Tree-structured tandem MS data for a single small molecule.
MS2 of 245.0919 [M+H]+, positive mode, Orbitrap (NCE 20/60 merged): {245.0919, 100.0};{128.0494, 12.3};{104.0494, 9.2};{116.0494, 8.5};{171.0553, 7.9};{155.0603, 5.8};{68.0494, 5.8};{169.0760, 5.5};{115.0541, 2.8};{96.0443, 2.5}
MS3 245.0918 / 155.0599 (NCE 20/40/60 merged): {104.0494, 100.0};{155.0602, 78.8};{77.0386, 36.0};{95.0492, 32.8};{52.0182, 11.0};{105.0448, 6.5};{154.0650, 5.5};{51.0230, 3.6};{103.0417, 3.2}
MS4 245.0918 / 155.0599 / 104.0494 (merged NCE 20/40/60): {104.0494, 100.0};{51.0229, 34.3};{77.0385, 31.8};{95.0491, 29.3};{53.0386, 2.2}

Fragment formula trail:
C13H13N2O3+, minus C3H6O3 gives C10H7N2+, minus C3HN gives C7H6N+
Formula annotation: C13H12N2O3
Structural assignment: O=C(O)c1nc(-c2ccccc2)n2c1COCC2
